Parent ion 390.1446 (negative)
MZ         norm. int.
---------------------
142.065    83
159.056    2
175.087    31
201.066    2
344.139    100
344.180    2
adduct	[M+HCOO]-
formula	C21H19N3O2
groups	amide, urea, benzene ring
smiles	CC(=O)N1CCc2cc(NC(=O)Nc3cccc4ccccc34)ccc21
instrument	Orbitrap ID-X
collision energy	NCE 15
